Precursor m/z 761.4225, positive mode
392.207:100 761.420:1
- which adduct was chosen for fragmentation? [2M+Na]+
- Candidate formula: C20H27N5O2
- Which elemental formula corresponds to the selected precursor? C40H54N10NaO4+
- Which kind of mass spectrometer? Bruker timsTOF Pro 2
- Which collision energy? stepped 20/40/60 eV
- Collision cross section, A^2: 272.9
